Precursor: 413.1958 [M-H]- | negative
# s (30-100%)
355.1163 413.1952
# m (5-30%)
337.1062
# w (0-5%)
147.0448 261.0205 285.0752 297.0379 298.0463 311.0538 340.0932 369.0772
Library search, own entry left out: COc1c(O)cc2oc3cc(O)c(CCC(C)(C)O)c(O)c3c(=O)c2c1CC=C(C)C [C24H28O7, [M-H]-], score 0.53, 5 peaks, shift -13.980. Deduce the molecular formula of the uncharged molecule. C24H30O6. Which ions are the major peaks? 355.1163 C20H19O6-; 337.1062 C20H17O5-. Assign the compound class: Benzopyrans / 1-benzopyrans. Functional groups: ketone; phenol; benzene ring. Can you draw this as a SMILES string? CC(C)C(=O)c1c(O)cc(O)c2c1OC1=C(C(=O)C(C)(C)C(=O)C1(C)C)C2C(C)C. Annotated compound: Myrtucommulone B. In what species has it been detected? Myrtus communis. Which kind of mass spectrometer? Orbitrap ID-X. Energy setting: merged NCE 20/45/60.
